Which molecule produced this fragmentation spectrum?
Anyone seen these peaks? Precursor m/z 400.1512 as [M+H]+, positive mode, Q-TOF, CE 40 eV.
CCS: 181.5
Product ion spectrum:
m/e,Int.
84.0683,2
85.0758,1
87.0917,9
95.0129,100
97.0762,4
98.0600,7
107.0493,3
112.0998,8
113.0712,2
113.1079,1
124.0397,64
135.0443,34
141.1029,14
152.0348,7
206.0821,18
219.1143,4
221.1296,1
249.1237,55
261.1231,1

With [M+H]+ as the ion type, we get M = 400.1512 - 1.0073 = 399.1439.
Formula: C20H21N3O6, +2.2 ppm, RDBE 12 (one of 125 candidates at 10 ppm).
Product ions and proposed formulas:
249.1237 C13H17N2O3+, loss of C7H5NO3
206.0821 C11H12NO3+, loss of C9H10N2O3
141.1029 C7H13N2O+, loss of C13H9NO5
135.0443 C8H7O2+, loss of C12H15N3O4
124.0397 C6H6NO2+, loss of C14H16N2O4
112.0998 C6H12N2+, loss of C14H10NO6
98.0600 C5H8NO+, loss of C15H14N2O5
95.0129 C5H3O2+, loss of C15H19N3O4
87.0917 C4H11N2+, loss of C16H11NO6
Suggested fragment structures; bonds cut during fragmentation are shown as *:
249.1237 *N1CCN(C(=O)C2COc3ccccc3O2)CC1
135.0443 *C1COc2ccccc2O1
124.0397 *CNC(=O)c1ccco1
95.0129 *C(=O)c1ccco1
We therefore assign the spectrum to c1ccc2c(c1)OCC(C(=O)N1CCN(C(=O)CNC(=O)c3ccco3)CC1)O2, a compound of formula C20H21N3O6.
